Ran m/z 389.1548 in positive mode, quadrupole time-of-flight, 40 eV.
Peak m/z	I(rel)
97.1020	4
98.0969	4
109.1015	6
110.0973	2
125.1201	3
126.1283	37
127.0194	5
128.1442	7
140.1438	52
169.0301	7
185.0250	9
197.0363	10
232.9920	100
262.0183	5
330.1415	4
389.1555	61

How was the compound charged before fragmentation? [M+H]+
Best-matching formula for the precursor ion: C17H26FN2O5S+
Determine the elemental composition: C17H25FN2O5S
Q: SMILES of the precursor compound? CN1CCCC(C)(C)C1CNS(=O)(=O)c1ccc(OCC(=O)O)c(F)c1
